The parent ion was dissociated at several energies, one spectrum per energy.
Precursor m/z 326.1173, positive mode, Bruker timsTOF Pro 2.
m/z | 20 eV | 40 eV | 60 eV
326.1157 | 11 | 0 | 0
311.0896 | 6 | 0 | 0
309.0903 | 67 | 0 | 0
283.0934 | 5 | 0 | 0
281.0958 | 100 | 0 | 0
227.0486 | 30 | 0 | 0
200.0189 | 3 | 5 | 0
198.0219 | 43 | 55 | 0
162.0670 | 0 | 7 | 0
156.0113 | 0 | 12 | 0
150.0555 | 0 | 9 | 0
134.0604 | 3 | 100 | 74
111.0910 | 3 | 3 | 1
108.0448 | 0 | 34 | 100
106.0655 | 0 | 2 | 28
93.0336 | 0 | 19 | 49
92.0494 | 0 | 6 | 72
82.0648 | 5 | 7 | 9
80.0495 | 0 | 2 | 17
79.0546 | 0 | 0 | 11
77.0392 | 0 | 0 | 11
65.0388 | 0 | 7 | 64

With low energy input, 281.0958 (C13H17N2O3S+) is the prominent product ion; with high energy input, 108.0448 (C6H6NO+) is.
1. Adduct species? [M+H]+
2. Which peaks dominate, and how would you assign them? 309.0903 C14H17N2O4S+; 281.0958 C13H17N2O3S+; 227.0486 C9H11N2O3S+; 198.0219 C8H8NO3S+; 156.0113 C6H6NO2S+; 134.0604 C8H8NO+; 108.0448 C6H6NO+; 106.0655 C7H8N+
3. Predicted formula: C14H19N3O4S
4. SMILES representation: CC(=O)Nc1ccc(S(=O)(=O)N2CCC(C(N)=O)CC2)cc1
